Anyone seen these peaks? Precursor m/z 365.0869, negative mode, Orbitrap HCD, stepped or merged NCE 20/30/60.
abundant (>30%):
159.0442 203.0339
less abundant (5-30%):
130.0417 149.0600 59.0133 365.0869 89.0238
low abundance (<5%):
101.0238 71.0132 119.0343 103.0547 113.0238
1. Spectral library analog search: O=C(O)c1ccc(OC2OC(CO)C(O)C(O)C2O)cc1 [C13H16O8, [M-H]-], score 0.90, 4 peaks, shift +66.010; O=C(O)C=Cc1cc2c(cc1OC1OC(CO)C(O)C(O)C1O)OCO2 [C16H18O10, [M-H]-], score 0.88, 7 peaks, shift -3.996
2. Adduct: [M-H]-
3. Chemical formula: C17H18O9
4. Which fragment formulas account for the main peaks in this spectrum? 203.0339 C11H7O4-; 159.0442 C10H7O2-; 130.0417 C9H6O-
5. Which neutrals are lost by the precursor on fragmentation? C6H10O5 (an anhydrohexose) to 203.0339
6. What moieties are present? carboxylic acid; alcohol; glycoside; benzene ring; furan
7. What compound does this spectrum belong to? Psoralenoside
8. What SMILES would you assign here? OC1C(Oc2cc3occc3cc2C=CC(=O)O)OC(CO)C(O)C1O
9. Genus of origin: Cullen
